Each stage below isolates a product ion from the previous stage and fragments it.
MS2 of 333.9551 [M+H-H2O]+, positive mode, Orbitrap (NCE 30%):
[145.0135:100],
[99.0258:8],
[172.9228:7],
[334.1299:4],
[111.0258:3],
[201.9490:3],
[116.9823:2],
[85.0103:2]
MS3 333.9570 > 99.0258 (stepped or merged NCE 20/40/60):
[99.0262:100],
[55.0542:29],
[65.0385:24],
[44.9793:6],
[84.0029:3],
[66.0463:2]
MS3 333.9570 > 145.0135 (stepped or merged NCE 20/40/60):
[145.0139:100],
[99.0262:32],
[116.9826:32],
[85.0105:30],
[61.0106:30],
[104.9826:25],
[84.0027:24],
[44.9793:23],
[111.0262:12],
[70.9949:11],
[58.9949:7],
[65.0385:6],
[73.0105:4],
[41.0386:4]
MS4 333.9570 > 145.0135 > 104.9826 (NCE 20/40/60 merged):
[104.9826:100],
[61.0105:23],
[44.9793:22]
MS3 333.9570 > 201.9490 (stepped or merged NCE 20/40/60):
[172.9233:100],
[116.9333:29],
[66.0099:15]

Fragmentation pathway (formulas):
C11H13BrNO2S2+ -(C6H6BrNO2S)-> C5H7S+
C11H13BrNO2S2+ -(C5H4BrNO2)-> C6H9S2+ -(C3H4)-> C3H5S2+
C11H13BrNO2S2+ -(C5H8S2)-> C6H5BrNO2+
{"formula": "C11H14BrNO3S2", "smiles": "O=C(NCC1(O)CSCCSC1)c1ccc(Br)o1"}
